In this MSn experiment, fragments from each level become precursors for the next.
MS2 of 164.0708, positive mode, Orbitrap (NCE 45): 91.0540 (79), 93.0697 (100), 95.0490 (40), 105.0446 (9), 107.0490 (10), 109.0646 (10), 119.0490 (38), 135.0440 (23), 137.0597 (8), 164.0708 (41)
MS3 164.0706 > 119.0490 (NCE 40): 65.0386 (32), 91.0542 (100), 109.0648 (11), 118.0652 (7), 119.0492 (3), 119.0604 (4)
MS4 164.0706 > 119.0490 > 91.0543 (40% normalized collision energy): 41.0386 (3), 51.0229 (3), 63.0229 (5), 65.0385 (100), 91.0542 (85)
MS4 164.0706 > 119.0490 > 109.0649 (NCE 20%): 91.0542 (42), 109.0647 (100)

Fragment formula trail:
C9H10NO2+ -(CH3NO)-> C8H7O+ -(CO)-> C7H7+
1. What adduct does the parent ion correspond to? [M+H]+
2. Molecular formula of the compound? C9H9NO2
3. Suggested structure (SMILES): O=C(O)c1ccc2c(c1)CNC2
4. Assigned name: Isoindoline-5-carboxylic acid
